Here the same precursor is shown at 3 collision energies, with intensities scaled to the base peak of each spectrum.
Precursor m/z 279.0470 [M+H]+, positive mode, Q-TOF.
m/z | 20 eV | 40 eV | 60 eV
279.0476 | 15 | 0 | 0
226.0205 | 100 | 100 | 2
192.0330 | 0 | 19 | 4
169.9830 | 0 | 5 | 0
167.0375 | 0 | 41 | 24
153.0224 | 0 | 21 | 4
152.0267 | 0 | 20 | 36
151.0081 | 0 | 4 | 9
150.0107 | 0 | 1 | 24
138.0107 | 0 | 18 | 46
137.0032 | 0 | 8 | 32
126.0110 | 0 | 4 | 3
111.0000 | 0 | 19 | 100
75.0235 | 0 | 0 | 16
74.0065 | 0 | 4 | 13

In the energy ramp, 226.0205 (C9H9ClN3S+) starts as the base peak and 111.0000 (C6H4Cl+) ends as it.
Fragmentation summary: 226.0205 C9H9ClN3S+; 192.0330 C9H7ClN3+; 153.0224 C5H5N4S+; 111.0000 C6H4Cl+; 75.0235 C6H3+. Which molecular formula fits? C12H11ClN4S. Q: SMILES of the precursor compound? N#CCCSc1nnc(-c2ccc(Cl)cc2)n1C.
